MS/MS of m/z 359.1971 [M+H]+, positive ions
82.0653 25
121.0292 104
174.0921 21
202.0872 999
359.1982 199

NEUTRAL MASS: 358.1893
CANDIDATE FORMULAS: C20H26N2O4 (+1.6 ppm), C16H30F3O3P (+3.8 ppm), C10H28Cl2N10 (+6.4 ppm), C13H31FN4O2S2 (+7.2 ppm); 55 CHNOPSFCl formulas within 10 ppm
FORMULA: C20H26N2O4
FRAGMENTS: 202.0872 C12H12NO2+
RDBE: 9
GROUPS: carboxylic acid, amide, lactam, benzene ring, piperidine
SMILES: O=C(O)CCC1CCCN(C(=O)c2ccc(N3CCCCC3=O)cc2)C1
INSTRUMENT: Bruker timsTOF Pro 2
COLLISION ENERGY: 20/40/60 eV combined
CCS: 183.6
